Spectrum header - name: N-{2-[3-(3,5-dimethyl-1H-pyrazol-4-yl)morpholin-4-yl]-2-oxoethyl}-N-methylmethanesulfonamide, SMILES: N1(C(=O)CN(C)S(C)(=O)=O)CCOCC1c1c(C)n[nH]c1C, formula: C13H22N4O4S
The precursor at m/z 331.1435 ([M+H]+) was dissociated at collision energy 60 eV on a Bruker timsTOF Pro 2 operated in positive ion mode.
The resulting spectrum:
72.0452 28 C3H6NO+, 78.9856 25 CH3O2S+, 86.0608 14 C4H8NO+, 94.0657 10 C6H8N+, 97.0765 28 C5H9N2+, 109.0764 27 C6H9N2+, 110.0838 25 C6H10N2+, 113.0720 11 C5H9N2O+
121.0767 14 C7H9N2+, 122.0274 100 C3H8NO2S+, 123.0924 46 C7H11N2+, 139.0869 34 C7H11N2O+
